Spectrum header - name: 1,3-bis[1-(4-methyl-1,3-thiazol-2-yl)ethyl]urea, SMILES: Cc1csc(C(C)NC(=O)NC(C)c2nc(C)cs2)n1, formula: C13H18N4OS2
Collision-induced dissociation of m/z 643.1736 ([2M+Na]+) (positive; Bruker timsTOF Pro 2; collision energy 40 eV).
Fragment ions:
333.0814 = 100 "C13H18N4NaOS2+", 191.0260 = 10 "C7H8N2NaOS+", 165.0457 = 29 "C6H10N2NaS+".
Collision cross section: 248.1
